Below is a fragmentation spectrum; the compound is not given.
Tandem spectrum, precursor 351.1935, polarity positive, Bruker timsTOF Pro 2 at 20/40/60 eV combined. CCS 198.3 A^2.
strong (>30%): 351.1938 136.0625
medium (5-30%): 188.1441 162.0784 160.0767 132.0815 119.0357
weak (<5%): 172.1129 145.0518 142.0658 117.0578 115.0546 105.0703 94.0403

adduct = [M+H]+
formula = C19H22N6O
smiles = CC(C(=O)Nc1ccc2c(c1)CCCCC2)n1cnc2c(N)ncnc21
